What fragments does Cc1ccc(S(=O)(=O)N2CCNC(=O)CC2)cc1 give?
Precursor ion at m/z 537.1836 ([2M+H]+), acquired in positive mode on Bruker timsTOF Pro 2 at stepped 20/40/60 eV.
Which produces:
mz,intensity,formula
98.060,9,C5H8NO+
198.058,11,C9H12NO2S+
215.085,11,C9H15N2O2S+
227.084,11,C10H15N2O2S+
269.096,100,C12H17N2O3S+
